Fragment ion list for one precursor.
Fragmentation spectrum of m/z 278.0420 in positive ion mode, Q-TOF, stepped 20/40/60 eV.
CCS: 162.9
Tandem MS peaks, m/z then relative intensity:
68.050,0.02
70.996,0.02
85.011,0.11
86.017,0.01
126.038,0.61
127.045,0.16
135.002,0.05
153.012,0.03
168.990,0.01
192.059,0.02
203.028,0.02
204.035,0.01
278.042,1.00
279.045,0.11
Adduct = [M+H]+
Formula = C12H11N3OS2
Smiles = Cc1nc(C)c(Cn2cnc3sccc3c2=O)s1
Name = 3-[(2,4-dimethyl-1,3-thiazol-5-yl)methyl]-3H,4H-thieno[2,3-d]pyrimidin-4-one
